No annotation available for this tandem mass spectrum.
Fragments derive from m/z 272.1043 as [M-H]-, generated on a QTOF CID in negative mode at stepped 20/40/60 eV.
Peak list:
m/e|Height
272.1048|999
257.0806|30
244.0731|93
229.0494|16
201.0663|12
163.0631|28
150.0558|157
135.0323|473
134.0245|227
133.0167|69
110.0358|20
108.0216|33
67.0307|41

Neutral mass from [M-H]-: 272.1043 + 1.0073 = 273.1116 Da.
25 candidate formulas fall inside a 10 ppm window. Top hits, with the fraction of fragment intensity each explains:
C6H17ClFN7O2 -0.2 ppm, 92%
C14H15N3O3 +0.9 ppm, 100%
C11H16FN3O4 -3.3 ppm, 98%
C9H16ClN7O +4.0 ppm, 91%
C12H20NO4P -5.2 ppm, 94%
Formula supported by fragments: C14H15N3O3, +0.9 ppm, RDBE 9.
Taking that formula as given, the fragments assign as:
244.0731 C12H10N3O3-, loss of ethylene (C2H4)
150.0558 C8H8NO2-, loss of C6H6N2O
108.0216 C4H2N3O-, loss of C10H12O2
67.0307 C3H3N2-, loss of C11H11NO3
Fragments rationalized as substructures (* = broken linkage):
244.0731 *Oc1ccc(OC)cc1C(*)NC(=O)c1cn[nH]c1
108.0216 *NC(=O)c1cn[nH]c1
67.0307 *c1cn[nH]c1
Solution: N-[(4S)-6-methoxy-3,4-dihydro-2H-1-benzopyran-4-yl]-1H-pyrazole-4-carboxamide (C14H15N3O3), SMILES COc1ccc2c(c1)C(NC(=O)c1cn[nH]c1)CCO2.
